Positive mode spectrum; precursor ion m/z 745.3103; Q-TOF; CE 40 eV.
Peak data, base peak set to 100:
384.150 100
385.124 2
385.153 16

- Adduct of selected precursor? [2M+Na]+
- Suggest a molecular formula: C19H21F2N3O2
